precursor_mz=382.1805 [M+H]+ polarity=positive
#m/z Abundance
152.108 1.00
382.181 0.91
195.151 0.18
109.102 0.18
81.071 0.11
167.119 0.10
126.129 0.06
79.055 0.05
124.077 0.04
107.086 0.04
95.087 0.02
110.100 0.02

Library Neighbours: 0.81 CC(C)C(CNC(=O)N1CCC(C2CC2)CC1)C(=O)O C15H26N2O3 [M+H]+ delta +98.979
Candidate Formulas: C21H26F3NS (-1.5 ppm), C18H27N3O4S (+2.6 ppm), C13H27F4N3O3S (+6.0 ppm), C15H31N3O4S2 (-6.2 ppm), C21H21F2N5 (-8.6 ppm); 71 CHNOPSFCl formulas within 10 ppm
Formula: C18H27N3O4S
Fragments: 195.151 C11H19N2O+, 167.119 C9H15N2O+, 152.108 C9H14NO+, 109.102 C8H13+, 81.071 C6H9+
Smiles: CS(=O)(=O)Nc1ccc(OCCNC(=O)N2CCC3(CCC3)CC2)cc1
Instrument: Bruker timsTOF Pro 2
Collision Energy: 20/40/60 eV combined
Ccs: 187.2
